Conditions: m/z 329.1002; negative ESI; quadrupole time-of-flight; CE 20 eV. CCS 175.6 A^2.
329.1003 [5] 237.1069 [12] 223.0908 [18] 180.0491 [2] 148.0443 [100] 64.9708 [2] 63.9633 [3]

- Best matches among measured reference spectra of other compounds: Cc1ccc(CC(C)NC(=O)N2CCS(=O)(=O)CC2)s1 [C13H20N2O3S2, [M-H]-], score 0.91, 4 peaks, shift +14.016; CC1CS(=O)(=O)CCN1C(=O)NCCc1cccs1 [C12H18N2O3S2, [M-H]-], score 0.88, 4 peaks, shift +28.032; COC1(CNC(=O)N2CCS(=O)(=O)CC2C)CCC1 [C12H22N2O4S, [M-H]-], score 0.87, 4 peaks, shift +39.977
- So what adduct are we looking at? [M-H]-
- Formula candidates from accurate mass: C14H22N2O3S2 (+0.9 ppm), C11H20F2N2O5S (+4.2 ppm), C12H19N4O5P (-5.5 ppm), C10H18N8OS2 (+9.0 ppm); 70 CHNOPSFCl formulas within 10 ppm
- Empirical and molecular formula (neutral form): C14H22N2O3S2
- Identify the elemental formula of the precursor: C14H21N2O3S2-
- Annotated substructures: sulfone; urea; thiophene
- Which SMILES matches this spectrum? CC1CN(C(=O)NCC(C)(C)c2cccs2)CCS1(=O)=O
